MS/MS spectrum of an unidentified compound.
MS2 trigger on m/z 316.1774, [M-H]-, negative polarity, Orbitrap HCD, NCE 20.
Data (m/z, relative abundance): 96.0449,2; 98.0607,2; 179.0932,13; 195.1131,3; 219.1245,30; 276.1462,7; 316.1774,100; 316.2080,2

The [M-H]- assignment implies a neutral mass of 316.1774 + 1.0073 = 317.1847 Da.
How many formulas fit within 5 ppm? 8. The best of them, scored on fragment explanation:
C16H31NOS2 -0.1 ppm, 95%
C11H24ClN9 +1.1 ppm, 94%
C16H23N5O2 -1.6 ppm, 100%
The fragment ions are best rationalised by C16H23N5O2 (delta -1.6 ppm, RDBE 8).
Which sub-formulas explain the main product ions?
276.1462 C13H18N5O2-, loss of C3H4
219.1245 C11H15N4O-, loss of C5H7NO
179.0932 C8H11N4O-, loss of C8H11NO
Q: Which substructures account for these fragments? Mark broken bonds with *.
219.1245 *CC(=O)NCc1nnc(C2CC2)n1C1CC1
Spectrum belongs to N-[(4,5-dicyclopropyl-4H-1,2,4-triazol-3-yl)methyl]-2-(6-oxopiperidin-2-yl)acetamide (C16H23N5O2); structure given as O=C(CC1CCCC(=O)N1)NCc1nnc(C2CC2)n1C1CC1.
